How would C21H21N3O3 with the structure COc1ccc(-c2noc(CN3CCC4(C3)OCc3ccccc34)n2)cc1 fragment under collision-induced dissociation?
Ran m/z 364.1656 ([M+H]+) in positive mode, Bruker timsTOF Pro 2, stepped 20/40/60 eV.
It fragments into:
[91.0547, 2][C7H7+]  [105.0704, 4][C8H9+]  [115.0548, 2][C9H7+]  [117.0706, 5][C9H9+]  [119.0498, 5][C8H7O+]  [132.0815, 13][C9H10N+]  [145.0657, 10][C10H9O+]  [160.0765, 15][C10H10NO+]
[188.1079, 100][C12H14NO+]  [364.1667, 3][C21H22N3O3+]
